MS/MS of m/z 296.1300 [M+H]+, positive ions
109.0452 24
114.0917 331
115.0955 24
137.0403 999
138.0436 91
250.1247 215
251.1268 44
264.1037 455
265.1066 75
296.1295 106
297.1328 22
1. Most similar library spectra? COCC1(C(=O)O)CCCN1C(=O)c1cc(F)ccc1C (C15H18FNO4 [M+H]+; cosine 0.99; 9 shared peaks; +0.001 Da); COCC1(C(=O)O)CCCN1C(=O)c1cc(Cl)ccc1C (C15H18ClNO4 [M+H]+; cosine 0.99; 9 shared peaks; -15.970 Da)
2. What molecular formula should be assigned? C15H18FNO4
3. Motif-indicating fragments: 109.0452 = fluorobenzyl
4. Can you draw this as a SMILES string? COCC1(C(=O)O)CCCN1C(=O)c1cccc(F)c1C
5. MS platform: Bruker timsTOF Pro 2
6. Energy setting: 20 eV
7. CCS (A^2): 159.8
